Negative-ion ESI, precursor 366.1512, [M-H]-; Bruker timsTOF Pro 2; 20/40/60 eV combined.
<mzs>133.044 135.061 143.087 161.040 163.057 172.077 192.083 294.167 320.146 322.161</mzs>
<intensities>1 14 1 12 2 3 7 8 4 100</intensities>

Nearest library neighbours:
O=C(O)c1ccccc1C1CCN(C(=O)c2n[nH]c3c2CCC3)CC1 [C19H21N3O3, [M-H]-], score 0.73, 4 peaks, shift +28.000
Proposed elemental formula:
C22H22FNO3
Note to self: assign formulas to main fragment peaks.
322.161 C21H21FNO-, 161.040 C10H6FO-, 135.061 C9H8F-
2D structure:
C1C(C(=O)N2CCC(C(=O)O)(c3ccccc3)CC2)C1c1ccc(F)cc1
